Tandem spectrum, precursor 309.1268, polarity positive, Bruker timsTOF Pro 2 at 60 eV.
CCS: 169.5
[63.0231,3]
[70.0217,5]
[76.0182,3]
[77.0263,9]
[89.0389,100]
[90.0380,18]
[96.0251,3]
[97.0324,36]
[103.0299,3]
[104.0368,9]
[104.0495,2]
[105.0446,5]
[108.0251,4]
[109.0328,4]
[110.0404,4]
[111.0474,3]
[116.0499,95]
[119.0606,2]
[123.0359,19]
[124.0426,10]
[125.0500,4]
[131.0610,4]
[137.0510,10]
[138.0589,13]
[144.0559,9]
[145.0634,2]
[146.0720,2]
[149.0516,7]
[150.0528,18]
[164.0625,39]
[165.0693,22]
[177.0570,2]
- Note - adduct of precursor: [M+H]+
- Proposed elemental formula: C16H13FN6
- Annotate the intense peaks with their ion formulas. 144.0559 C8H6N3+, 131.0610 C8H7N2+, 116.0499 C8H6N+, 110.0404 C6H5FN+, 109.0328 C6H4FN+, 108.0251 C6H3FN+, 89.0389 C7H5+
- Lost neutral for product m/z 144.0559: C8H8FN3
- What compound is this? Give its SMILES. Cc1nnnn1-c1cc(NCc2cccc(C#N)c2)ccc1F
